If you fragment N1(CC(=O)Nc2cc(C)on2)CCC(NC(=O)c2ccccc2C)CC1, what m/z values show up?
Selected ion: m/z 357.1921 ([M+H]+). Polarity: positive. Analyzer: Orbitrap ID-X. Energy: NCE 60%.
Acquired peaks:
65.038 2 C5H5+
84.080 4 C5H10N+
91.054 41 C7H7+
96.080 4 C6H10N+
107.049 2 C7H7O+
109.064 13 C7H9O+
111.055 2 C5H7N2O+
119.049 100 C8H7O+
